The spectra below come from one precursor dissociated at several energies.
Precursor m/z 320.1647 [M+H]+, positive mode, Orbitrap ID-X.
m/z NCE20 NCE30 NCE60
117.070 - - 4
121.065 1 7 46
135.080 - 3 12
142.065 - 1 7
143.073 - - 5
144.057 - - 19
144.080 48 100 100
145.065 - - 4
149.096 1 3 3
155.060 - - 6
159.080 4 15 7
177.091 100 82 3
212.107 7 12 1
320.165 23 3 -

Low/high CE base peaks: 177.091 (C11H13O2+) / 144.080 (C10H10N+).
- Which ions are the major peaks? 212.107 C14H14NO+, 177.091 C11H13O2+, 159.080 C11H11O+, 144.080 C10H10N+, 144.057 C10H8O+, 135.080 C9H11O+, 121.065 C8H9O+
- Proposed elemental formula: C21H21NO2
- Elucidated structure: COc1ccc(CCCC(=O)Nc2ccc3ccccc3c2)cc1
- Structure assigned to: 4-(4-methoxyphenyl)-N-(naphthalen-2-yl)butanamide
